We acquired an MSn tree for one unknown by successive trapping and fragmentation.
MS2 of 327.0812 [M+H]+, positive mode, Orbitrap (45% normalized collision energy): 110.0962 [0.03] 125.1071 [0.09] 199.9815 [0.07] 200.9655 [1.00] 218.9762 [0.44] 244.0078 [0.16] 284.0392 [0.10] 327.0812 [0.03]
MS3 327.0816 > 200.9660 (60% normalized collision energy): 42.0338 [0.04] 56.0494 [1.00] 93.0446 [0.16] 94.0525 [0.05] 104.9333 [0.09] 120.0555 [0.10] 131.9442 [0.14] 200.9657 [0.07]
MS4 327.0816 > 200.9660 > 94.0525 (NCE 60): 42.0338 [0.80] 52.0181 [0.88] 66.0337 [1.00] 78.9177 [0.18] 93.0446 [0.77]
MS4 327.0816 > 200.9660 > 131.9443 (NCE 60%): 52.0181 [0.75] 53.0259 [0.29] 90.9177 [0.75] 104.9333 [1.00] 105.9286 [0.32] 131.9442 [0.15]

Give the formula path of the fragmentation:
C13H20BrN4O+ -(C7H14N2)-> C6H6BrN2O+ -(CBrO)-> C5H6N2+
{"formula": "C13H19BrN4O", "smiles": "Cc1c(Br)c(C(=O)N2CCN3CCCC3C2)nn1C", "name": "2-[(4-bromo-1,5-dimethyl-1H-pyrazol-3-yl)carbonyl]octahydropyrrolo[1,2-a]pyrazine"}
